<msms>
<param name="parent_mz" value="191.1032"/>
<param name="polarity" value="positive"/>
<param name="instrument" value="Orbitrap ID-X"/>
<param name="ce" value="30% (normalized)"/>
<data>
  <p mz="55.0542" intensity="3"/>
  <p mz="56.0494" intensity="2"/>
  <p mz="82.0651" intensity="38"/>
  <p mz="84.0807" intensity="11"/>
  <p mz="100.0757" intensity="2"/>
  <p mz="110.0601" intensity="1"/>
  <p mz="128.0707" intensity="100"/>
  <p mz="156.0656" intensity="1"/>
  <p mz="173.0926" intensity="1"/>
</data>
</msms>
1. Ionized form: [M+H]+
2. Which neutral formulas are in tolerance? C7H14N2O4 (+3.0 ppm), C8H10N6 (-4.1 ppm)
3. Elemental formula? C7H14N2O4
4. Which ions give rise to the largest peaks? 128.0707 C6H10NO2+; 84.0807 C5H10N+; 82.0651 C5H8N+
5. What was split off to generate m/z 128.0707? CH5NO2
6. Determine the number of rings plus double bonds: 2
7. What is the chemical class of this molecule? Organic acids and derivatives / Carboxylic acids and derivatives
8. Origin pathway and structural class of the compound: Amino acids and Peptides / Small peptides
9. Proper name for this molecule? 2,6-Diaminopimelic acid
10. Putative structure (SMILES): NC(CCCC(N)C(=O)O)C(=O)O
11. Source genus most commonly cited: Streptomyces
